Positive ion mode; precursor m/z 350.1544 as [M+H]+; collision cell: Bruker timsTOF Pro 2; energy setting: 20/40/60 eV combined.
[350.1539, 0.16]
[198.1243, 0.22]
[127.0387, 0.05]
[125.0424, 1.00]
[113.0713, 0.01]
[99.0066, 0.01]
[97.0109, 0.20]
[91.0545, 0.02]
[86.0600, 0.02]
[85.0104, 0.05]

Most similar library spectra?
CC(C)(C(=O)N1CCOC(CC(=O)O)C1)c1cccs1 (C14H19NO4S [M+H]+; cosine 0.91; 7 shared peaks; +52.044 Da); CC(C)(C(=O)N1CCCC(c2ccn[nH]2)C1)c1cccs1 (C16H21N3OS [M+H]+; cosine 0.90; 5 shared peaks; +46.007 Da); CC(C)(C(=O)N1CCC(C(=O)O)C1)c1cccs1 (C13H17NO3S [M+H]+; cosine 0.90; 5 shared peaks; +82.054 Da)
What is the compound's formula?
C17H23N3O3S
Which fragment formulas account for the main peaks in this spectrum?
198.1243 C9H16N3O2+, 125.0424 C7H9S+, 85.0104 C4H5S+
Equivalents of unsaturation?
8
In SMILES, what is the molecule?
CC(C)c1nnc(C2CN(C(=O)C(C)(C)c3cccs3)CCO2)o1
